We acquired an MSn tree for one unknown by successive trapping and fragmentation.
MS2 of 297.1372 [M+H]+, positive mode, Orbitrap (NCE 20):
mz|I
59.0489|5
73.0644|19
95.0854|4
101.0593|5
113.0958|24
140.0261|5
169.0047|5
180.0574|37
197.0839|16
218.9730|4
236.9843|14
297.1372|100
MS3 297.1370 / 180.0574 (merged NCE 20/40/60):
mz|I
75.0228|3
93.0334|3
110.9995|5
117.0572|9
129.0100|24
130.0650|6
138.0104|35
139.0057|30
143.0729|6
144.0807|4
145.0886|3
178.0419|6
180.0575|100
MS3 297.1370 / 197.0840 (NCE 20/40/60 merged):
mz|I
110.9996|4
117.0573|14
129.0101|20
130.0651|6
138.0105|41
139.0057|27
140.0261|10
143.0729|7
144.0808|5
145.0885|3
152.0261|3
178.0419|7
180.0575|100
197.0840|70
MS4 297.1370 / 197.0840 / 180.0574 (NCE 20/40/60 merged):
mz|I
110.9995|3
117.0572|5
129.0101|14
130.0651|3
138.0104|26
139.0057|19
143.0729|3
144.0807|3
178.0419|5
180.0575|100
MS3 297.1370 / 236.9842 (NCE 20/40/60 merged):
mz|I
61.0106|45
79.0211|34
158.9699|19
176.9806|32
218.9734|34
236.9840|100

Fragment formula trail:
C15H22ClN2O2+, minus C5H11NO2 gives C10H11ClN+
C15H22ClN2O2+, minus C5H8O2 gives C10H14ClN2+, minus H3N gives C10H11ClN+
C15H22ClN2O2+, minus C2H20O gives C13H2ClN2O+
- Composition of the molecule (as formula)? C15H21ClN2O2
- Which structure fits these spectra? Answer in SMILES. COCC(C)C(=O)NC1CCN(c2ccc(Cl)cc2)C1
